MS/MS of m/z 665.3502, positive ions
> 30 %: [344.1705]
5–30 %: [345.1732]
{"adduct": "[2M+Na]+", "formula": "C15H23N5O3", "instrument": "Bruker timsTOF Pro 2", "collision_energy": "20/40/60 eV combined", "ccs": "253.2"}
